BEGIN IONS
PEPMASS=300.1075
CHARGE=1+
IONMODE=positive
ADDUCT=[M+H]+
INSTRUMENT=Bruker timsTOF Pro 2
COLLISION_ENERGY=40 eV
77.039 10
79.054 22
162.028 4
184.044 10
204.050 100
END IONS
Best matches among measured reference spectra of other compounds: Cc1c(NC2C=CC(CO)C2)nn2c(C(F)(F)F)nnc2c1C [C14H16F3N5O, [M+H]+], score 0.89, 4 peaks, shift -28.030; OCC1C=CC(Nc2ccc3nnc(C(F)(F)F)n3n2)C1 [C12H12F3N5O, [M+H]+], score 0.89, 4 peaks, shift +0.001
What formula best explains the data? C12H12F3N5O
What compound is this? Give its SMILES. c1c(C(F)(F)F)nc2ncnn2c1NC1C=CC(CO)C1
